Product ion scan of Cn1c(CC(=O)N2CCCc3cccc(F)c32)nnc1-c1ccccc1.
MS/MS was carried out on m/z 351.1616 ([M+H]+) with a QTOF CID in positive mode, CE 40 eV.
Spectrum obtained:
Low: [150.0717 152.0877]
Mid: [118.0657 178.0674]
High: [172.0875 200.0823 351.1630]
Ion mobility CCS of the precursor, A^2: 185.4
